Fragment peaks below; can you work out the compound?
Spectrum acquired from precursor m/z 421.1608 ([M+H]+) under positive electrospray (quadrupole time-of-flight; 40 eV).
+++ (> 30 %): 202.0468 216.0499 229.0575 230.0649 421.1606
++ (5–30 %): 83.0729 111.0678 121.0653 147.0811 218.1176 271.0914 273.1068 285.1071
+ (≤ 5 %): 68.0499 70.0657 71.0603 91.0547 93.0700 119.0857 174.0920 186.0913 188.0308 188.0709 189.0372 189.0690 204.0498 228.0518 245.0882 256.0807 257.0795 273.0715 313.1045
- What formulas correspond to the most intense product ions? 273.1068 C10H12F3N6+; 230.0649 C8H7F3N5+; 216.0499 C7H5F3N5+
- Precursor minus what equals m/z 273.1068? C9H8O2
- What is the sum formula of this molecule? C19H19F3N6O2
- Compound: 2-(4-methylphenoxy)-1-{4-[5-(trifluoromethyl)-[1,2,4]triazolo[1,5-a]pyrimidin-7-yl]piperazin-1-yl}ethan-1-one
- Structure, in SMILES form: Cc1ccc(OCC(=O)N2CCN(c3cc(C(F)(F)F)nc4ncnn34)CC2)cc1
